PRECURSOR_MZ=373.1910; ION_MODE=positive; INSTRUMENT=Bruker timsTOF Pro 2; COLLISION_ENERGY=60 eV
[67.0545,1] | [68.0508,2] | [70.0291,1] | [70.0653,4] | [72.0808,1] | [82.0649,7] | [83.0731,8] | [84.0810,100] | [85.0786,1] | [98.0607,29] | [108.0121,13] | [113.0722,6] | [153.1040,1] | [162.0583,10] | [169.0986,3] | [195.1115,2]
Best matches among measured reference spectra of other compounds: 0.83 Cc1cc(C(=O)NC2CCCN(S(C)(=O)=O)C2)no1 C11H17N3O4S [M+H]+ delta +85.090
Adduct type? [M+H]+
Formula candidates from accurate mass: C16H26ClFN6O (-0.9 ppm), C16H28N4O4S (+1.6 ppm), C13H27ClF2N6O2 (-4.0 ppm); 70 CHNOPSFCl formulas within 10 ppm
State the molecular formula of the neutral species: C16H28N4O4S
SMILES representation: CS(=O)(=O)N1CCC(N2CCN(C(=O)C(=O)N3CCCC3)CC2)CC1
